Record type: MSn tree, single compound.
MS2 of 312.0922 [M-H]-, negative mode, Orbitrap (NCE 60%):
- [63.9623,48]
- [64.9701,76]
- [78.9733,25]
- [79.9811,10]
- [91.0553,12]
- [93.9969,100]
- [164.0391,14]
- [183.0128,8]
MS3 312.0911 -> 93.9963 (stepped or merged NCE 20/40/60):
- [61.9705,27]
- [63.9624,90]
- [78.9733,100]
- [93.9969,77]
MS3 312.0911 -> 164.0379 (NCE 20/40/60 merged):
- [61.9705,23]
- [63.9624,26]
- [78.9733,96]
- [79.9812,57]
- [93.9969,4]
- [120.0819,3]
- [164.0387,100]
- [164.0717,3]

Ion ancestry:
C14H18NO5S- -(C13H14O3)-> CH4NO2S-
C14H18NO5S- -(C9H8O2)-> C5H10NO3S-
1. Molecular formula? C14H19NO5S
2. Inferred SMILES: O=C(O)c1ccc(CCNS(=O)(=O)CC2CCCO2)cc1
